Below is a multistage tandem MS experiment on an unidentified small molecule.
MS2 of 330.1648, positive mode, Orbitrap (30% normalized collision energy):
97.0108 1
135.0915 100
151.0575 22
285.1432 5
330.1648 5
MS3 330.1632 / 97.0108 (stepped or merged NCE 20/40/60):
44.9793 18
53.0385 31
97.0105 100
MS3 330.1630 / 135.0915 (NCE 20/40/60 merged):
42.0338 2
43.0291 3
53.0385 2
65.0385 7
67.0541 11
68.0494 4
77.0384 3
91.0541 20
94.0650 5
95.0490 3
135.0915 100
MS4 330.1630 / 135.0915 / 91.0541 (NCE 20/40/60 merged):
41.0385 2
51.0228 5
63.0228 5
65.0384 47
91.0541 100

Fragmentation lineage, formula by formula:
C18H24N3OS+, minus C13H19N3O gives C5H5S+
C18H24N3OS+, minus C10H13NOS gives C8H11N2+, minus CH4N2 gives C7H7+
1. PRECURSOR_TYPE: [M+H]+
2. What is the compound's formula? C18H23N3OS
3. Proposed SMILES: Cn1nc(CNC(=O)C2(c3cccs3)CCCC2)cc1C1CC1
